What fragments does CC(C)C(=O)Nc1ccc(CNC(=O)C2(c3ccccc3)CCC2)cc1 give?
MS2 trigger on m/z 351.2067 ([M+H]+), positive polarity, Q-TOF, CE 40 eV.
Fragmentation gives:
BEGIN PEAKS
94.066	4
106.066	100
131.086	11
164.108	6
176.108	3
END PEAKS
